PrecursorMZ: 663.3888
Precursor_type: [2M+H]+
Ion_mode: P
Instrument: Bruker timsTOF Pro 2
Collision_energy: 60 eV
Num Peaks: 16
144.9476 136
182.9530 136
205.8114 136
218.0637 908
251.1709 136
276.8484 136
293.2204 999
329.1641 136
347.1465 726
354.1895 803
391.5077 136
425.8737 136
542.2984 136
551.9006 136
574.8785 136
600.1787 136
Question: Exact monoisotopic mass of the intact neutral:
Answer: 331.1896
Question: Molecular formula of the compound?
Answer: C18H25N3O3
